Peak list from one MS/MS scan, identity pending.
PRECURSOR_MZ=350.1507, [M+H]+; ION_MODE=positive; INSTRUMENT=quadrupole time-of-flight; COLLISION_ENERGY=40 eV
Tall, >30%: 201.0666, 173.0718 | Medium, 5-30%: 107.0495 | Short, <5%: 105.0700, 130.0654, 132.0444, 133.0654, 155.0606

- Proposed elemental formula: C20H19N3O3
- Identify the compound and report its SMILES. C1C(Oc2ccccc2)CN1C(=O)CCc1nc2ccccc2c(=O)[nH]1
